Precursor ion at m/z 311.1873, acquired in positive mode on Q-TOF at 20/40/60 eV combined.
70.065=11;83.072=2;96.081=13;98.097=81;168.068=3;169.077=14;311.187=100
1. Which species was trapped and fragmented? [M+H]+
2. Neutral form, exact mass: 310.1794
3. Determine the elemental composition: C18H22N4O
4. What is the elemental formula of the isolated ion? C18H23N4O+
5. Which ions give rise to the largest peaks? 169.077 C11H9N2+, 168.068 C11H8N2+, 98.097 C6H12N+, 96.081 C6H10N+, 70.065 C4H8N+
6. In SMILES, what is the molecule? CN1CCC(NC(=O)c2nc3ccccc3nc2C2CC2)CC1
